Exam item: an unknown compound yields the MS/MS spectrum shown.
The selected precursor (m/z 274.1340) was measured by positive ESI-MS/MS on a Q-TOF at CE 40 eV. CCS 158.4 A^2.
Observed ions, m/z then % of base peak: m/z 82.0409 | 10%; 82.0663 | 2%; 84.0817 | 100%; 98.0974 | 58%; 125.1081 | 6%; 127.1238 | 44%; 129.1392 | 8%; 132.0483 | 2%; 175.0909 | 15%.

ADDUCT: [M+H]+
FORMULA: C10H19N5O2S
SMILES: CN(C)C1CCCN(S(=O)(=O)c2cnnn2C)C1
